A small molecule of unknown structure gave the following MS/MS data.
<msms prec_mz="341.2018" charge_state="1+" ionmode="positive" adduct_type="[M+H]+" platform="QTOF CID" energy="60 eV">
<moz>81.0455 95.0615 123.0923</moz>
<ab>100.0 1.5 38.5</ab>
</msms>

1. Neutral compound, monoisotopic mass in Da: 340.1933
2. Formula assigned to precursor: C16H29N4O2S+
3. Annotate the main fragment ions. 123.0923 C7H11N2+, 81.0455 C4H5N2+
4. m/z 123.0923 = C7H11N2+
5. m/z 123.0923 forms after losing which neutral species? C9H18N2O2S
6. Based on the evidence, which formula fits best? C16H28N4O2S
7. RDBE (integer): 5
8. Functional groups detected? tertiary amine; sulfonamide; pyrazole
9. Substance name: 1-[(1-methylcyclopropyl)sulfonyl]-4-[(1-propyl-1H-pyrazol-4-yl)methyl]-1,4-diazepane
10. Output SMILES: CCCn1cc(CN2CCCN(S(=O)(=O)C3(C)CC3)CC2)cn1
